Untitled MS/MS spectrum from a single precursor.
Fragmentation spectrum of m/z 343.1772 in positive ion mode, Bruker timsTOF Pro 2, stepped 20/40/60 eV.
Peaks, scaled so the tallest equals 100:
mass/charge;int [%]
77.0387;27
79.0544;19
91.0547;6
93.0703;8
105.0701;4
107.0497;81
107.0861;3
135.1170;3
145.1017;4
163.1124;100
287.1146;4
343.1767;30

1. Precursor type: [M+H]+
2. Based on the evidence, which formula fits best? C18H22N4O3
3. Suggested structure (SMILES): CC(C)COc1cccc(Cn2cnc3c2c(=O)n(C)c(=O)n3C)c1
4. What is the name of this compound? 1,3-dimethyl-7-{[3-(2-methylpropoxy)phenyl]methyl}-2,3,6,7-tetrahydro-1H-purine-2,6-dione
